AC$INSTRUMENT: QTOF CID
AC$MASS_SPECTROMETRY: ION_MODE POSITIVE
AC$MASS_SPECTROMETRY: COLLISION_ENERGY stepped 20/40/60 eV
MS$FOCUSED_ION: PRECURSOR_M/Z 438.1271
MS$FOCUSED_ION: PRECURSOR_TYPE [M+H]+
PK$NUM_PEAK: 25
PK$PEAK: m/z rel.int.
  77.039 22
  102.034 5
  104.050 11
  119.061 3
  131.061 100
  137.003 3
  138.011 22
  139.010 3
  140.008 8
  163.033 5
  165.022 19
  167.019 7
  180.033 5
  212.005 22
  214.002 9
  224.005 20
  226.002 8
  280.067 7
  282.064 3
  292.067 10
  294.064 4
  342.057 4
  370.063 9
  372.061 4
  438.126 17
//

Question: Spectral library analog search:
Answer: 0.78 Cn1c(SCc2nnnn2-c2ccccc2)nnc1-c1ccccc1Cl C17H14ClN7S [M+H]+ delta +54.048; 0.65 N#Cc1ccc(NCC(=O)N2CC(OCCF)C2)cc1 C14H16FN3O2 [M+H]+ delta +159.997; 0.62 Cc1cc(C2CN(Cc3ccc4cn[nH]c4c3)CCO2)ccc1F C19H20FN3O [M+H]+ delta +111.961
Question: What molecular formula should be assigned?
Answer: C21H20ClN7S
Question: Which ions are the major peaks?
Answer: 370.063 C16H13ClN7S+, 292.067 C14H15ClN3S+, 224.005 C9H7ClN3S+, 212.005 C8H7ClN3S+, 77.039 C6H5+
Question: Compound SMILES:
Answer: Clc1ccccc1-c1nnc(SCc2nnnn2-c2ccccc2)n1C1CCCC1
